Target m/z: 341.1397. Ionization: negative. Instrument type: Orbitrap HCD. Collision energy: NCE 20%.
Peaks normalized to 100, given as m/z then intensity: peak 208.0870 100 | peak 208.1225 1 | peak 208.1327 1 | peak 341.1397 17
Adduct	[M-H]-
Precursor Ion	C21H17N4O-
Formula	C21H18N4O
Rdbe	15
Name	1-BENZYL-3-{2-PHENYLIMIDAZO[1,2-A]PYRIDIN-3-YL}UREA
Smiles	O=C(NCc1ccccc1)Nc1c(-c2ccccc2)nc2ccccn12
